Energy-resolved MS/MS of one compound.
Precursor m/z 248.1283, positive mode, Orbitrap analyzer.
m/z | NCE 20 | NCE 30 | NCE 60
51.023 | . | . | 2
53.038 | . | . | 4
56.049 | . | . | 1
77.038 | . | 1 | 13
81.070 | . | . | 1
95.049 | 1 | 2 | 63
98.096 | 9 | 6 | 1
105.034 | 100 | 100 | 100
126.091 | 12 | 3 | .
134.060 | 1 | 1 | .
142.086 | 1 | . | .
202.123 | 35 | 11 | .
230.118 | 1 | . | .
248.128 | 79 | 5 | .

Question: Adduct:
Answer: [M+H]+
Question: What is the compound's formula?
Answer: C14H17NO3
Question: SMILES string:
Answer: CC1(C(=O)O)CCN(C(=O)c2ccccc2)CC1
Question: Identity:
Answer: 1-benzoyl-4-methylpiperidine-4-carboxylic acid
